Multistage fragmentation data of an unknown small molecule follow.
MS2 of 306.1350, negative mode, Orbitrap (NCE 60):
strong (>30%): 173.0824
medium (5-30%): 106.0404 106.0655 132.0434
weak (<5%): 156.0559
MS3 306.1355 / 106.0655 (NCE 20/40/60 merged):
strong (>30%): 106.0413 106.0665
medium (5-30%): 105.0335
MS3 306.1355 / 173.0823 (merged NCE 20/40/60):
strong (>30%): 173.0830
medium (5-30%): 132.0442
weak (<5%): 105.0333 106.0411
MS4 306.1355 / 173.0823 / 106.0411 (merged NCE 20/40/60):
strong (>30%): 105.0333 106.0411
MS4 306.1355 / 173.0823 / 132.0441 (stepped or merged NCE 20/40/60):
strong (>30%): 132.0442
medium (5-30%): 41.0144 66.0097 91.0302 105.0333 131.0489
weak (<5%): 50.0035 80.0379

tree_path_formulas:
C17H16N5O-, minus C10H8N4O gives C7H8N-
C17H16N5O-, minus C8H7NO gives C9H9N4-, minus C3H5 gives C6H4N4-
adduct	[M-H]-
formula	C17H17N5O
smiles	Cc1ccc(NC(=O)Nc2cccn3nc(C4CC4)nc23)cc1
name	3-{2-CYCLOPROPYL-[1,2,4]TRIAZOLO[1,5-A]PYRIDIN-8-YL}-1-(4-METHYLPHENYL)UREA
